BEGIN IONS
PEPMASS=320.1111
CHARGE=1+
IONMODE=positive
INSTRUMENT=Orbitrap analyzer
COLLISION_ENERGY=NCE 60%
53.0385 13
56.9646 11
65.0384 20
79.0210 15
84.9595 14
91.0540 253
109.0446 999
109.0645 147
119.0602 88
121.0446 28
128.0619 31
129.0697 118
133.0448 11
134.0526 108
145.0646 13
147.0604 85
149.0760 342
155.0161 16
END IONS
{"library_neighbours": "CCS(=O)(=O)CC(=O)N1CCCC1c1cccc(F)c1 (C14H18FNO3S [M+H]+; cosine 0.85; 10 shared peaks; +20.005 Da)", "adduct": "[M+H]+", "formula": "C17H18FNO2S", "precursor_ion": "C17H19FNO2S+", "rdbe": "9", "groups": "sulfonamide; benzene ring; pyrrolidine; aryl fluoride", "smiles": "Cc1ccc(S(=O)(=O)N2CCCC2c2ccc(F)cc2)cc1", "name": "Ro 67-7476"}
